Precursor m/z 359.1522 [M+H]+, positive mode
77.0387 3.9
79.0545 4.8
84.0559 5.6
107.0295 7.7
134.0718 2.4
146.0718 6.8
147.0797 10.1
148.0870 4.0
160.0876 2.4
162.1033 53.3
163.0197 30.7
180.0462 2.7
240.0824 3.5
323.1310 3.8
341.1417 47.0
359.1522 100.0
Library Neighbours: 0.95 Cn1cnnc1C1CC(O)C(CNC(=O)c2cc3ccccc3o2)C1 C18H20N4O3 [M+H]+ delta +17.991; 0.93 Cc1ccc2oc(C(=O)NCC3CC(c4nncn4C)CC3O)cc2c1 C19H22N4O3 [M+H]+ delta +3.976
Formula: C18H19FN4O3
Fragments: 341.1417 C18H18FN4O2+; 163.0197 C9H4FO2+; 107.0295 C7H4F+
Diagnostic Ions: 77.0387 = phenyl
Groups: amide, alcohol, benzene ring, furan, aryl fluoride
Smiles: Cn1cnnc1C1CC(O)C(CNC(=O)c2cc3cccc(F)c3o2)C1
Instrument: Bruker timsTOF Pro 2
Collision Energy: stepped 20/40/60 eV
Ccs: 186.9
